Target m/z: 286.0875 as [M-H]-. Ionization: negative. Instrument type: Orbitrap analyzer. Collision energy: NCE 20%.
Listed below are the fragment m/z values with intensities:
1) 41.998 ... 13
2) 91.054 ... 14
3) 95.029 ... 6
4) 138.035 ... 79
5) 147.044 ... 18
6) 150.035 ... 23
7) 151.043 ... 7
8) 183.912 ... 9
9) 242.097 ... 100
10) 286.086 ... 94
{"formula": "C16H14FNO3", "precursor_ion": "C16H13FNO3-", "fragments": "242.097 C15H13FNO-; 147.044 C9H7O2-; 91.054 C7H7-", "groups": "carboxylic acid; amide; benzene ring; aryl fluoride", "name": "2-[(4-fluorophenyl)formamido]-3-phenylpropanoic acid", "smiles": "c1cc(F)ccc1C(=O)NC(Cc1ccccc1)C(=O)O"}
